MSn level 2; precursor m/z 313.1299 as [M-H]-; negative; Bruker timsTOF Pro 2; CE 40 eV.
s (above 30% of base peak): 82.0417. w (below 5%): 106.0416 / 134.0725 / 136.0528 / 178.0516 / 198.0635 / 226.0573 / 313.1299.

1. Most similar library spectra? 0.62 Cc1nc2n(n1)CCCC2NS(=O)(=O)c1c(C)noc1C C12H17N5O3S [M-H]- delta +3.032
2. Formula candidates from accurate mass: C11H27ClN4S2 (+1.9 ppm), C16H18N4O3 (-2.3 ppm), C17H16F2N4 (+9.1 ppm), C13H21F3O5 (+9.8 ppm); 41 CHNOPSFCl formulas within 10 ppm
3. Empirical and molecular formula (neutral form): C16H18N4O3
4. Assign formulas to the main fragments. 178.0516 C9H8NO3-, 134.0725 C7H8N3-, 82.0417 C3H4N3-
5. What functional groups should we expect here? ester, amide, methoxy, benzene ring
6. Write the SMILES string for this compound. COC(=O)c1cccc(C(=O)NC2CCCn3nc(C)nc32)c1
